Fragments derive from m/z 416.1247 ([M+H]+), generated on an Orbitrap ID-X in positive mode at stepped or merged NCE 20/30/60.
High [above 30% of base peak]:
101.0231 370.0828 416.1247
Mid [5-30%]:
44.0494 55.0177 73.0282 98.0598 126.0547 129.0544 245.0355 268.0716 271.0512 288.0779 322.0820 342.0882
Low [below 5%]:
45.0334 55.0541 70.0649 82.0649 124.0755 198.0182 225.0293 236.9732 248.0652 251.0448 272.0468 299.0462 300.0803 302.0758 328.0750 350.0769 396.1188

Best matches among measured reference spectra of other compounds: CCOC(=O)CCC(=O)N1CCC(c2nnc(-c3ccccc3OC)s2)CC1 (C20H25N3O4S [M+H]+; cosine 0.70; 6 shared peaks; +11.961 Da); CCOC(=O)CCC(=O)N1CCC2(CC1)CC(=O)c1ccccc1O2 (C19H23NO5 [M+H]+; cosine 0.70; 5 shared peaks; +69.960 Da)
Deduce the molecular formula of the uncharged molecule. C18H20F3N3O3S
Main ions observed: 370.0828 C16H15F3N3O2S+; 342.0882 C15H15F3N3OS+; 55.0177 C3H3O+
Determine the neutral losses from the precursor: C2H6O (ethanol) to 370.0828
Can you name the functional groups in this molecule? ester; amide; benzene ring; piperazine; thiazole; trifluoromethyl
SMILES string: CCOC(=O)CCC(=O)N1CCN(c2nc3c(C(F)(F)F)cccc3s2)CC1
